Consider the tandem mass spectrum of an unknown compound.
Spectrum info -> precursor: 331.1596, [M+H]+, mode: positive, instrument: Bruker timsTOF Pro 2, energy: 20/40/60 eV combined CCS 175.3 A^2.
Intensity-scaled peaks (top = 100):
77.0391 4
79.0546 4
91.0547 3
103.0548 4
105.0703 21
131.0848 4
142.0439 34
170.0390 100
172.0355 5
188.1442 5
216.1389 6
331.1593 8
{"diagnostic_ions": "91.0547 = benzyl/tropylium, 77.0391 = phenyl", "formula": "C17H22N4OS", "rdbe": "9", "smiles": "c1(SC(C)C(=O)N(CC=C)CCc2ccccc2)nncn1C"}
